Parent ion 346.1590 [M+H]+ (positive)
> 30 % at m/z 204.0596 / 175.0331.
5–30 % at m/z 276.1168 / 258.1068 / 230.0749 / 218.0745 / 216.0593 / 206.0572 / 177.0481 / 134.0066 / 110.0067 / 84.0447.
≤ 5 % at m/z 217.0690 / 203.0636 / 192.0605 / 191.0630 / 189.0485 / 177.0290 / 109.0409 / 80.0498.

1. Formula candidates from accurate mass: C18H23N3O2S (+1.8 ppm), C13H18F3N7O (-2.2 ppm), C15H24F5NS (-9.4 ppm), C23H23NS (-9.8 ppm); 57 CHNOPSFCl formulas within 10 ppm
2. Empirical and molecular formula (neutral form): C18H23N3O2S
3. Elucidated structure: Cc1cc(N2CCC(OC3CCOC3)CC2)nc(-c2cccs2)n1
4. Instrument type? Bruker timsTOF Pro 2
5. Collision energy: 60 eV
6. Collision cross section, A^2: 186.8
